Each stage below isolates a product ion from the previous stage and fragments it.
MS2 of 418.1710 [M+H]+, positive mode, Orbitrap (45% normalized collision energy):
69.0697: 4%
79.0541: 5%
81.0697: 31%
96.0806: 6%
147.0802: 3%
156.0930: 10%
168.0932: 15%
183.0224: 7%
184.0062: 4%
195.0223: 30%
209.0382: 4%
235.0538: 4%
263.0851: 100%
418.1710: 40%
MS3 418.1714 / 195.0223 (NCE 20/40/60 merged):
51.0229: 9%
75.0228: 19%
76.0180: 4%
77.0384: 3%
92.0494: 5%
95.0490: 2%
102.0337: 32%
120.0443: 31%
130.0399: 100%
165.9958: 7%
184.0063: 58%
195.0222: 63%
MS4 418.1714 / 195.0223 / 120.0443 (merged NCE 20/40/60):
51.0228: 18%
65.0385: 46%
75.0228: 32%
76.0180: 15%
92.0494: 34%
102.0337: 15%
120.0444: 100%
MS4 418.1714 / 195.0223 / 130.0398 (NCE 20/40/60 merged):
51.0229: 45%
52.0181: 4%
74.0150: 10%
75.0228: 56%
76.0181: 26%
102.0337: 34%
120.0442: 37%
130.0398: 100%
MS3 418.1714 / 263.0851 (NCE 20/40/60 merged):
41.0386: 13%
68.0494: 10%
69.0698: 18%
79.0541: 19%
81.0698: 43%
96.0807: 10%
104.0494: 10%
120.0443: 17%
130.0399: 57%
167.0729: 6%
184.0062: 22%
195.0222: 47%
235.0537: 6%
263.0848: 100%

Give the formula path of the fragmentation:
C20H25FN5O2S+, minus C12H18FN3 gives C8H7N2O2S+
C20H25FN5O2S+, minus C7H10FN3 gives C13H15N2O2S+
Candidate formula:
C20H24FN5O2S
Assigned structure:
CCc1ncnc(N(C)CC2CCN(C3=NS(=O)(=O)c4ccccc43)CC2)c1F
